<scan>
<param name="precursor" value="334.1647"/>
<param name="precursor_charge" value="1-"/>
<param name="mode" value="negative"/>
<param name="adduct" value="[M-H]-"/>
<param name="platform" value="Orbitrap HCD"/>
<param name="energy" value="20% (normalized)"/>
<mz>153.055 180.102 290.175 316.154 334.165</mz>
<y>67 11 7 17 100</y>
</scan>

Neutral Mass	335.1733
Neutral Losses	H2O (water) to 316.154
Formula	C18H25NO5
Rdbe	7
Groups	carboxylic acid, amide, benzene ring
Smiles	CCOCCOc1cccc(NC(=O)C2CCCCC2C(=O)O)c1
